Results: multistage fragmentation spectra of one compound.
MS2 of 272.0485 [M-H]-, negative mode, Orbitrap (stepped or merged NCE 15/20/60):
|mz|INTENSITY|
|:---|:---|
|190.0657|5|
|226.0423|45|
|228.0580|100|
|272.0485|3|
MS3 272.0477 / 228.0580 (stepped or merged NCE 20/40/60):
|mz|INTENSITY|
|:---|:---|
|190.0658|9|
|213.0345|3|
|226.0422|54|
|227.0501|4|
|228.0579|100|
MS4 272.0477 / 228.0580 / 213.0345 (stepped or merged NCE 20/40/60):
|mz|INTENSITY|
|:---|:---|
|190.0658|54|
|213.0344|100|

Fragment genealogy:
C15H11ClNO2-, minus CO2 gives C14H11ClN-, minus CH3 gives C13H8ClN-
Q: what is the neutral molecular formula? C15H12ClNO2. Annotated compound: carprofen. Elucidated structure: CC(C(=O)O)c1ccc2c(c1)[nH]c1ccc(Cl)cc12.
